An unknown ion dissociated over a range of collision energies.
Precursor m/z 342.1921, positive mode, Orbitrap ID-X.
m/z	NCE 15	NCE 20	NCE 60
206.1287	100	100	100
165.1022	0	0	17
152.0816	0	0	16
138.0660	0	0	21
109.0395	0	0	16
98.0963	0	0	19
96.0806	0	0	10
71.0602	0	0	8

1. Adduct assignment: [M+H]+
2. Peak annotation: 206.1287 C11H16N3O+, 165.1022 C9H13N2O+, 152.0816 C7H10N3O+, 138.0660 C6H8N3O+, 109.0395 C5H5N2O+, 98.0963 C6H12N+
3. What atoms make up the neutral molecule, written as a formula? C18H23N5O2
4. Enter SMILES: Cn1cnc(N2CCC(COc3cc(C4CC4)ncn3)CC2)cc1=O
